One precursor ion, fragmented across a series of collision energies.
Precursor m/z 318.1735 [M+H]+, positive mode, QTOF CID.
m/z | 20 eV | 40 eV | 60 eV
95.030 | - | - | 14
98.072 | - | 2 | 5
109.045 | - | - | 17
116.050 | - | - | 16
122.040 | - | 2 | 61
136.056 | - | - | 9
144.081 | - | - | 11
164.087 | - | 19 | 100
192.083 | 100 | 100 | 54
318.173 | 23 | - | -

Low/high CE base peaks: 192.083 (C11H11FNO+) / 164.087 (C10H11FN+).
Q: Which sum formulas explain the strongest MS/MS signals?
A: 192.083 C11H11FNO+; 164.087 C10H11FN+; 144.081 C10H10N+; 122.040 C7H5FN+; 116.050 C8H6N+; 109.045 C7H6F+; 95.030 C6H4F+
Q: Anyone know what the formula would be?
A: C16H20FN5O
Q: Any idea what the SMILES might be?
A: Cc1nnc(CNC(=O)c2ccc(N3CCCC3)c(F)c2)n1C
